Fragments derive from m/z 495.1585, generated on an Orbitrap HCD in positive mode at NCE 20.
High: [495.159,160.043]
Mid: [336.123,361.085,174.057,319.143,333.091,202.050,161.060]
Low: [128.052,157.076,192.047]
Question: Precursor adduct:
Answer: [M+H]+
Question: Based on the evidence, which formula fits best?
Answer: C26H26N2O6S
Question: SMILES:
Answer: c12ccc(OC(=O)C(C(=O)NC3C(=O)N4C3SC(C)(C)C4C(=O)O)c3ccccc3)cc1CCC2
Question: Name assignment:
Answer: Carindacillin
